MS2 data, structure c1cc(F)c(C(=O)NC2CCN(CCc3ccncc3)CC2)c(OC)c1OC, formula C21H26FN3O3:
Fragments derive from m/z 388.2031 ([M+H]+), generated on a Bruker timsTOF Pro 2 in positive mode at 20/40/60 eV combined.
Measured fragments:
m/e,Intensity,assignment
139.0198,7,C7H4FO2+
140.0275,15,
168.0223,13,
183.0466,100,C9H8FO3+
252.1040,14,C13H15FNO3+
295.1473,91,
388.2048,3,C21H27FN3O3+
CCS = 189.5
